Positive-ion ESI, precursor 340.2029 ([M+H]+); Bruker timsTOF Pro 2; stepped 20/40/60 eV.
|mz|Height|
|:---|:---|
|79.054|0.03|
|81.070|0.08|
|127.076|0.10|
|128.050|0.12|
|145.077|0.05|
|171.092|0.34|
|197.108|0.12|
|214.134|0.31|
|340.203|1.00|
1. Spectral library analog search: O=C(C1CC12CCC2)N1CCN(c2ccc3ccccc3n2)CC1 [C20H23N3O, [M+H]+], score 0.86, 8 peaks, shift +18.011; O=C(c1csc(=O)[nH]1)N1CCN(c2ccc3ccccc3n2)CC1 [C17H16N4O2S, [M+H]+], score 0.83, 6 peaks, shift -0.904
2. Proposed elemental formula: C20H25N3O2
3. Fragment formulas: 214.134 C13H16N3+, 197.108 C13H13N2+, 171.092 C11H11N2+
4. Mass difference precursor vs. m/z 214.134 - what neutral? C7H10O2
5. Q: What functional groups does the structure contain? amide; benzene ring; pyridine; piperazine
6. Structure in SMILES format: C(=O)(C1CCOC(C)C1)N1CCN(c2ccc3ccccc3n2)CC1
